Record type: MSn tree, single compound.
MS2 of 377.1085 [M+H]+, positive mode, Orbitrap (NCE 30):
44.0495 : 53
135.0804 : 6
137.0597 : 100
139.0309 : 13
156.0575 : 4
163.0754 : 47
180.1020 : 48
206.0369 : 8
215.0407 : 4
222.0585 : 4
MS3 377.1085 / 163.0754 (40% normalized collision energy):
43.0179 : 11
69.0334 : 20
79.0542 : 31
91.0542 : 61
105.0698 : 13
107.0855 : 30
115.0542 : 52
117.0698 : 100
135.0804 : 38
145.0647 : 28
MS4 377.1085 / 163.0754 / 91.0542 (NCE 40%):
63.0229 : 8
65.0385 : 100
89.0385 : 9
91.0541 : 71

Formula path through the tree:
C19H22ClN2O2S+, minus C9H11ClN2S gives C10H11O2+, minus C3H4O2 gives C7H7+
Question: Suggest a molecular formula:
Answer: C19H21ClN2O2S
Question: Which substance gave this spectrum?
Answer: TO0A0464
Question: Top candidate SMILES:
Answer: Oc1cc2c(cc1O)CN(C(=S)NCCc1ccc(Cl)cc1)CCC2
